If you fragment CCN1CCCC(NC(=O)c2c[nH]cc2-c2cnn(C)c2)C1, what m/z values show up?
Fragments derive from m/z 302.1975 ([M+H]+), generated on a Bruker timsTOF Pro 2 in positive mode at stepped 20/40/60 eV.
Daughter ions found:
m/z | Rel. Int. | annotation
:--- | :--- | :---
84.082 | 0.06 | C5H10N+
105.045 | 0.06 | C6H5N2+
106.029 | 0.03 | C6H4NO+
112.113 | 0.53 | C7H14N+
119.061 | 0.11 | C7H7N2+
129.140 | 0.24 | C7H17N2+
131.048 | 0.03 | 
133.040 | 0.22 | C7H5N2O+
146.072 | 0.07 | C8H8N3+
159.044 | 0.25 | C8H5N3O+
174.067 | 1.00 | C9H8N3O+
302.198 | 1.00 | C16H24N5O+
